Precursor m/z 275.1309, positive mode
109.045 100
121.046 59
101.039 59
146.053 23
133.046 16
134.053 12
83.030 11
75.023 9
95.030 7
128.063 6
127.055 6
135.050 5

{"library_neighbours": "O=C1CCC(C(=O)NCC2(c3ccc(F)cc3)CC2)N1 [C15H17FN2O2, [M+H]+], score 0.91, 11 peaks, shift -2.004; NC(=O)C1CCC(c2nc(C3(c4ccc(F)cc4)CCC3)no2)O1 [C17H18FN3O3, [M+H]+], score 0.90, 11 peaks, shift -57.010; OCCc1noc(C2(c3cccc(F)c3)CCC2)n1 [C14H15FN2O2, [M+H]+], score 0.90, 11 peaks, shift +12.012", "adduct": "[M+H]+", "formula": "C14H15FN4O", "diagnostic_ions": "109.045 = fluorobenzyl", "smiles": "c1cc(C2(CNC(=O)Cn3ccnn3)CC2)ccc1F", "instrument": "Bruker timsTOF Pro 2", "collision_energy": "60 eV"}
